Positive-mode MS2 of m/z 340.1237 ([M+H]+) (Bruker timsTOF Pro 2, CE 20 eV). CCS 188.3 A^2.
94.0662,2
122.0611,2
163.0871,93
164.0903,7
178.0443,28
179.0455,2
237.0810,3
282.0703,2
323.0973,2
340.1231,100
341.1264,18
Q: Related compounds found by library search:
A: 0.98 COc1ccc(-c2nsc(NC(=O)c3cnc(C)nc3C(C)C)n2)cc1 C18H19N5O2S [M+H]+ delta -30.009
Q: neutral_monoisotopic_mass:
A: 339.1154
Q: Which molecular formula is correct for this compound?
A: C17H17N5OS
Q: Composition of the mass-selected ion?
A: C17H18N5OS+
Q: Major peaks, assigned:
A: 178.0443 C8H8N3S+; 163.0871 C9H11N2O+
Q: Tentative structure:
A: c1(C(C)C)nc(C)ncc1C(=O)Nc1nc(-c2ccccc2)ns1
